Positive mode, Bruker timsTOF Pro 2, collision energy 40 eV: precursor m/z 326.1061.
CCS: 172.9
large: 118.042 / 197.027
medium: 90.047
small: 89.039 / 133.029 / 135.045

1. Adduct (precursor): [M+H]+
2. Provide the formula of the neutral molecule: C15H19NO5S
3. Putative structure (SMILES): COC(=O)C1CCCN1C(=O)c1cccc(CS(C)(=O)=O)c1
4. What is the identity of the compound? methyl 1-[3-(methanesulfonylmethyl)benzoyl]pyrrolidine-2-carboxylate
